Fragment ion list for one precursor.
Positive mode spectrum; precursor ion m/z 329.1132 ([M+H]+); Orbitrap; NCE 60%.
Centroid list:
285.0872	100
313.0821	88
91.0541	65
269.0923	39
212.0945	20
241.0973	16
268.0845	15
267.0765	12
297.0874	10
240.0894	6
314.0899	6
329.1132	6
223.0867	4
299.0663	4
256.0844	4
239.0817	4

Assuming [M+H]+, what neutral mass results? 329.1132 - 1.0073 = 328.1059 Da.
5 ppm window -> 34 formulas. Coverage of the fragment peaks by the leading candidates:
C17H16N2O5 0.0 ppm, 100%
C15H18F2N2O2S +0.7 ppm, 92%
C9H18ClFN6O4 -0.9 ppm, 76%
C16H22FO2PS -0.9 ppm, 87%
C14H20ClF3O3 +1.9 ppm, 74%
Looks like C17H16N2O5 is the answer: fragments fit, 0.0 ppm, RDBE 11.
Identify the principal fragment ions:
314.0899 C16H14N2O5+, loss of a methyl radical (CH3)
313.0821 C16H13N2O5+, loss of CH4
297.0874 C16H13N2O4+, loss of methanol (CH4O)
285.0872 C15H13N2O4+, loss of C2H4O
269.0923 C15H13N2O3+, loss of C2H4O2
268.0845 C15H12N2O3+, loss of C2H5O2
267.0765 C15H11N2O3+, loss of C2H6O2
241.0973 C14H13N2O2+, loss of C3H4O3
240.0894 C14H12N2O2+, loss of C3H5O3
Match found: C17H16N2O5 / c1(O)nc2cc(OC)c(OC)cc2c2c(C(=O)O)c(C)nc(C)c12
Class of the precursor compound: Naphthyridines
